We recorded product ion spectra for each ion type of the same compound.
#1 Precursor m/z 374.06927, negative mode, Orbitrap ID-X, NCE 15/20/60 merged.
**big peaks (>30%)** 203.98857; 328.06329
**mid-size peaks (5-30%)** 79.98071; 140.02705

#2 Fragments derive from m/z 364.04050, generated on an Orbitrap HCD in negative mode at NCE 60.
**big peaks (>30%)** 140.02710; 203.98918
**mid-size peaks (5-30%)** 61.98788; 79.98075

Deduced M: 329.0711 from 374.06927 as [M+HCOO]-; 329.0711 from 364.04050 as [M+Cl]-.
formula	C12H16ClN5O2S
fragments	from the [M+HCOO]- precursor, 328.06329 C12H15ClN5O2S-; 203.98857 C7H7ClNO2S-; 79.98071 H2NO2S-
smiles	Cc1cc(S(=O)(=O)NCc2nc(N(C)C)n[nH]2)ccc1Cl
